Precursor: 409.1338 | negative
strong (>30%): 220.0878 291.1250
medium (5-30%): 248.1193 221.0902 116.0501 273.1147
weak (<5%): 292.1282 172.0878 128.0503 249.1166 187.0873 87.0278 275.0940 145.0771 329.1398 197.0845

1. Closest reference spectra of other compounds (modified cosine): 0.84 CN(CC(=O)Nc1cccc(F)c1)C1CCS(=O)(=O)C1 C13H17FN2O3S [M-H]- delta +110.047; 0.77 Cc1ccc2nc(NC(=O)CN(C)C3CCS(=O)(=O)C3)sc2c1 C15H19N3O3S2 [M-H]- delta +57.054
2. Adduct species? [M+HCOO]-
3. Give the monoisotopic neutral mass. 364.1358
4. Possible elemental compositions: C20H20N4OS (-0.5 ppm), C17H26F2O2S2 (+3.8 ppm), C15H18ClFN8 (+8.0 ppm); 97 CHNOPSFCl formulas within 10 ppm
5. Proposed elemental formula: C20H20N4OS
6. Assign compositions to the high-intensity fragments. 291.1250 C17H15N4O-, 273.1147 C17H13N4-, 220.0878 C14H10N3-
7. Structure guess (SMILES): C=CCSCC(=O)NCc1cn(-c2ccccc2)nc1-c1ccncc1
8. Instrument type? Bruker timsTOF Pro 2
9. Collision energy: 40 eV
10. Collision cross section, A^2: 200.2
